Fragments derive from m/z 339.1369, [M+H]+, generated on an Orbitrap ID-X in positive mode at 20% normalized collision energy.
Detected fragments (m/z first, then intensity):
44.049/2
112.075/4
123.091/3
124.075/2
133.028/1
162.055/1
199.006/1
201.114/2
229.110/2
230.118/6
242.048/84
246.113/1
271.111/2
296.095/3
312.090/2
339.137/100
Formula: C16H22N2O4S
Precursor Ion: C16H23N2O4S+
Fragments: 242.048 C10H12NO4S+; 230.118 C14H16NO2+; 112.075 C6H10NO+
Smiles: C1CN(C(=O)c2ccc(OC)c(S(=O)(=O)N(C)C)c2)CCC1=C
